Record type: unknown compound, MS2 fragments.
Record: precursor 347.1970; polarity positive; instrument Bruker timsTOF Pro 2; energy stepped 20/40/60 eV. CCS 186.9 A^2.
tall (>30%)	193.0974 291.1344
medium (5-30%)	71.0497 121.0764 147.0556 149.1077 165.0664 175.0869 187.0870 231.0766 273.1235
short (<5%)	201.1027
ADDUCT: [M+H]+
FORMULA: C19H26N2O4
SMILES: CC(C)(C)OC(=O)Nc1cccc2c1CCCN2C(=O)C1CCCO1
